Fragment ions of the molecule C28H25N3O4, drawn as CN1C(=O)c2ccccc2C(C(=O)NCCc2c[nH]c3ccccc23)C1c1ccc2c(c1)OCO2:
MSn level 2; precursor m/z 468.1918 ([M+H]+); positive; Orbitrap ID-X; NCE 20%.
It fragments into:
308.0916 999 C18H14NO4+
164.0705 824 C9H10NO2+
277.0495 644 C17H9O4+
144.0806 273 C10H10N+
282.1125 189 C17H16NO3+
437.1490 102 C27H21N2O4+
468.1908 64 C28H26N3O4+
294.0760 48 C17H12NO4+
251.0702 28 C16H11O3+
143.0729 25 C10H9N+
